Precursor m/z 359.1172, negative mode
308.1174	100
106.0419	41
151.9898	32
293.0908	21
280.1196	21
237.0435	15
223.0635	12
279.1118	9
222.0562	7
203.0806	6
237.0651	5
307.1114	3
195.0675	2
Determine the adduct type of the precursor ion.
[M-H]-
Formulas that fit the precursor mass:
C19H21ClN2O3 (+1.1 ppm), C18H21N2O4P (+1.6 ppm), C12H23F2N2O6P (-4.7 ppm), C10H26ClN6O2PS (-5.4 ppm), C14H21FN4O4S (-6.3 ppm); 98 CHNOPSFCl formulas within 10 ppm
Candidate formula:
C19H21ClN2O3
Structure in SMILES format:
c1c(C(=O)NC(C)C)ccc(Cl)c1NC(=O)c1ccc(C)c(OC)c1
Substance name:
N-{2-chloro-5-[(propan-2-yl)carbamoyl]phenyl}-3-methoxy-4-methylbenzamide
MS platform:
Bruker timsTOF Pro 2
CE:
40 eV
CCS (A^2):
194.8
